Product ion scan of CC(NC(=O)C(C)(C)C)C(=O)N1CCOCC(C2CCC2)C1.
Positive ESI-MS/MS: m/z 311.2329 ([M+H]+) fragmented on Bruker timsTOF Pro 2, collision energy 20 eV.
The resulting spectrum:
5-30%: 128.1081 [C7H14NO+] 156.1022 [C8H14NO2+] | above 30% of base peak: 156.1389 [C9H18NO+]
Ion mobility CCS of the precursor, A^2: 178.4
